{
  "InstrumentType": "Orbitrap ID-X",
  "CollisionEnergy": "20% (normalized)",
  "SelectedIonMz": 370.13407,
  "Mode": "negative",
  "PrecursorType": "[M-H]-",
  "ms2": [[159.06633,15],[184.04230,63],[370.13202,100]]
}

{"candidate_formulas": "C14H26FNO7S (-0.1 ppm), C18H21N5O2S (-0.7 ppm), C16H15F2N9 (-1.4 ppm); 36 CHNOPSFCl formulas within 5 ppm", "formula": "C18H21N5O2S", "smiles": "Cc1ccc(C)c(S(=O)(=O)NCCNc2ccc(-n3cccc3)nn2)c1", "name": "N-(2-((6-(1H-pyrrol-1-yl)pyridazin-3-yl)amino)ethyl)-2,5-dimethylbenzenesulfonamide"}
